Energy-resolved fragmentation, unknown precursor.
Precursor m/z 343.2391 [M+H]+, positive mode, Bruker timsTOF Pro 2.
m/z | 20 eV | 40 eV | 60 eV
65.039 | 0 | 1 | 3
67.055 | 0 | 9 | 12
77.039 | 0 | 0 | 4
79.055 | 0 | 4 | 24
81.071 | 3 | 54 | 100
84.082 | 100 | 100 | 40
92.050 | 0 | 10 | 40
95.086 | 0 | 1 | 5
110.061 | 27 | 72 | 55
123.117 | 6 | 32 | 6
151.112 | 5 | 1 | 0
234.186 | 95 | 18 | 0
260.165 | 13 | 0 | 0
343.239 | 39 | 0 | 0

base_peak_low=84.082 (C5H10N+); base_peak_high=81.071 (C6H9+)
1. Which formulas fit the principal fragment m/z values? 260.165 C16H22NO2+; 234.186 C15H24NO+; 123.117 C9H15+; 110.061 C6H8NO+; 92.050 C6H6N+; 84.082 C5H10N+; 81.071 C6H9+; 79.055 C6H7+
2. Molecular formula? C21H30N2O2
3. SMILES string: Cc1ccnc(OC2CCN(C(=O)C3CCC4(CCC4)CC3)CC2)c1
